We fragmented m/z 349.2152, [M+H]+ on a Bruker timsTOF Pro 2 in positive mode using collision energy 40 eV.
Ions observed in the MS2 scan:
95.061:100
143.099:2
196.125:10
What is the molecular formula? C17H25FN6O
Top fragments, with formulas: 196.125 C10H15FN3+
Which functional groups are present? tertiary amine; pyrrolidine; pyrazole
Please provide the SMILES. CN(Cc1noc(C2CC2)n1)CC1CC(F)CN1Cc1ccnn1C
